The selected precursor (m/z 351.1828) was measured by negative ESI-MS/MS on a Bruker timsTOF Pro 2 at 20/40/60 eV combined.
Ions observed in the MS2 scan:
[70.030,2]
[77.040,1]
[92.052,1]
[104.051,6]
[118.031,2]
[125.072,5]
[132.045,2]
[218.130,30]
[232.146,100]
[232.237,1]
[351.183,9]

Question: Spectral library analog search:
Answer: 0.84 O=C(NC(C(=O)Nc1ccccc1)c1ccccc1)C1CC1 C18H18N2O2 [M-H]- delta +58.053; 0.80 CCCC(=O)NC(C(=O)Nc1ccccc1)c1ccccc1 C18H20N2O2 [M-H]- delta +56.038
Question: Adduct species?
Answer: [M-H]-
Question: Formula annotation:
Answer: C20H24N4O2
Question: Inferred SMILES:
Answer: O=C(NCc1ccccc1)NC1CCN(C(=O)Nc2ccccc2)CC1
